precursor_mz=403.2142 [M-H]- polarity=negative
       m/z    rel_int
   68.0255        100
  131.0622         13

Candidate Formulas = C17H33F4N2O2P (-0.3 ppm), C24H28N4O2 (+0.6 ppm), C11H27F3N10O3 (-1.2 ppm), C14H29FN10OS (-3.9 ppm), C12H32N6O9 (-4.0 ppm); 78 CHNOPSFCl formulas within 10 ppm
Formula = C24H28N4O2
Smiles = COc1ccc(C2(CNC(=O)c3ccccc3Cn3cncn3)CCCCC2)cc1
Name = N-{[1-(4-methoxyphenyl)cyclohexyl]methyl}-2-[(1H-1,2,4-triazol-1-yl)methyl]benzamide
Instrument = Bruker timsTOF Pro 2
Collision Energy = 60 eV
Ccs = 203.6
